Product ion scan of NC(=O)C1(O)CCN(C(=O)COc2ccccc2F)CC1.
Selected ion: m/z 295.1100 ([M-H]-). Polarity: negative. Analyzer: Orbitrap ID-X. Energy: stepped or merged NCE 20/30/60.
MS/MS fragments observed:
110.041 45.8
111.025 100.0 C6H4FO-
118.029 11.5 C7H4NO-
120.045 18.7 C7H6NO-
143.082 13.7 C6H11N2O2-
148.040 47.3 C8H6NO2-
168.046 39.9
295.110 70.6 C14H16FN2O4-
